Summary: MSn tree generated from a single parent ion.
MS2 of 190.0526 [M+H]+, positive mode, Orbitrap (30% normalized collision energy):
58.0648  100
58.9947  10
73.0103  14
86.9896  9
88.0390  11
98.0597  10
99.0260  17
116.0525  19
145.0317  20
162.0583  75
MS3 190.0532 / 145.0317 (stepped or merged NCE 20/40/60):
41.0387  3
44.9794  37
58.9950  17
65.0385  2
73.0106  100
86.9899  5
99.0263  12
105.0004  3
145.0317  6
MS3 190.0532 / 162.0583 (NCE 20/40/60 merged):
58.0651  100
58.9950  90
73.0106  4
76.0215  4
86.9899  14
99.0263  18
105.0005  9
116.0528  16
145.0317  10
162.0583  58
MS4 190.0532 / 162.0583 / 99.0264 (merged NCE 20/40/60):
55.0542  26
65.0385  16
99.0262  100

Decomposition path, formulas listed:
C7H12NO3S+, minus CH3NO gives C6H9O2S+
C7H12NO3S+, minus CO gives C6H12NO2S+, minus CH5NO2 gives C5H7S+
1. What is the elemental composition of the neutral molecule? C7H11NO3S
2. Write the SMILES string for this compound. CC1(C)SCC(C(=O)O)NC1=O
